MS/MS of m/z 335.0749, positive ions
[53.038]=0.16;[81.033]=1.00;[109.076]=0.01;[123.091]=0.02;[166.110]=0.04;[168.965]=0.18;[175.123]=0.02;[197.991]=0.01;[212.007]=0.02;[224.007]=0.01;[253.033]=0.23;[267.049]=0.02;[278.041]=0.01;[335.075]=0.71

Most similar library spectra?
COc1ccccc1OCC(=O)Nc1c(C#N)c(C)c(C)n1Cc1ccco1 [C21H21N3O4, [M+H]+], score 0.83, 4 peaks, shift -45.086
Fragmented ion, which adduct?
[M+H]+
Which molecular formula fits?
C16H19BrN2O
What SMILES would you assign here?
Brc1ccccc1CN1CCN(Cc2ccco2)CC1
Give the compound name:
1-(2-Bromobenzyl)-4-(2-furylmethyl)piperazine
Which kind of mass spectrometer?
Orbitrap ID-X
CE:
merged NCE 20/30/60
